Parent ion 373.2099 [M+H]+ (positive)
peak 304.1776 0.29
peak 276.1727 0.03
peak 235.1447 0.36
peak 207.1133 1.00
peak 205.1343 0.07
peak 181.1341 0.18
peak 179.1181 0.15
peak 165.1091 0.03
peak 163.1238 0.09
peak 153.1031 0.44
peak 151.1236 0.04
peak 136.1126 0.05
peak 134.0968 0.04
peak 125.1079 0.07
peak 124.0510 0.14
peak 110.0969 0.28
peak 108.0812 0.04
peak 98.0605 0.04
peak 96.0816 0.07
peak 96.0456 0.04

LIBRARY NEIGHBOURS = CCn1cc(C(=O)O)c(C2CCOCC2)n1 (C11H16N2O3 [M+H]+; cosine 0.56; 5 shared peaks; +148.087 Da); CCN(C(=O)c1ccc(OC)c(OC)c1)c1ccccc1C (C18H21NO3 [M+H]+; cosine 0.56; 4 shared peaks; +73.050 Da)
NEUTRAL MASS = 372.2022
CANDIDATE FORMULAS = C17H24N8O2 (+1.1 ppm), C18H32ClF3O2 (-4.5 ppm), C12H24F4N8O (+4.6 ppm); 55 CHNOPSFCl formulas within 10 ppm
FORMULA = C17H24N8O2
FRAGMENTS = 235.1447 C13H19N2O2+, 207.1133 C11H15N2O2+, 153.1031 C8H13N2O+
SMILES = O=C(CCn1ccnn1)N1CC2CCCN(C(=O)CCn3ccnn3)C2C1
INSTRUMENT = Bruker timsTOF Pro 2
COLLISION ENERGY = 40 eV
CCS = 179.6
